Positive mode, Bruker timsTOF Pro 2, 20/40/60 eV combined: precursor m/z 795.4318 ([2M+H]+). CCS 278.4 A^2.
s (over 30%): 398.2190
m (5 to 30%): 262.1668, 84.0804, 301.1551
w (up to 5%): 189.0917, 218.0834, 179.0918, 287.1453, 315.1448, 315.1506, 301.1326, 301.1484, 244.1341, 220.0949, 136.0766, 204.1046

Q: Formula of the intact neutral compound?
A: C21H27N5O3
Q: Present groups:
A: amide, secondary amine, benzene ring, piperidine, pyrrolidine
Q: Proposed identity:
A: 4-{4-[2-(2,3-dihydro-1,4-benzodioxin-5-yl)pyrrolidine-1-carbonyl]-5-methyl-1H-1,2,3-triazol-1-yl}piperidine
Q: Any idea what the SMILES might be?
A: Cc1c(C(=O)N2CCCC2c2cccc3c2OCCO3)nnn1C1CCNCC1
